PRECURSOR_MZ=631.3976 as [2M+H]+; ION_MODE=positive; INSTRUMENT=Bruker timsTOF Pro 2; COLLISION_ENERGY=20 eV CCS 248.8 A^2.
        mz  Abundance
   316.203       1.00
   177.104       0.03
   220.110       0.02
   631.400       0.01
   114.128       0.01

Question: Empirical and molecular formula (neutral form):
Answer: C18H25N3O2
Question: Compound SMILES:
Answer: CCCC1(CNC(=O)NCC2CC(=O)Nc3ccccc32)CC1
